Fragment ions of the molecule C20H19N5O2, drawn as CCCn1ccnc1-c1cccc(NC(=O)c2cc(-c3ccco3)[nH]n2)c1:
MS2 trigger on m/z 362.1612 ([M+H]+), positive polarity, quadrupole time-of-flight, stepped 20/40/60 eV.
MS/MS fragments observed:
362.1618 (999, C20H20N5O2+), 161.0354 (545, C8H5N2O2+), 160.0877 (532, C9H10N3+), 202.1348 (221, C12H16N3+), 186.0669 (113, C10H8N3O+), 105.0338 (82, C7H5O+), 106.0290 (72), 77.0386 (56, C6H5+), 320.1149 (55, C17H14N5O2+), 228.1138 (44, C13H14N3O+), 143.0607 (31, C9H7N2+), 133.0403 (28, C7H5N2O+)
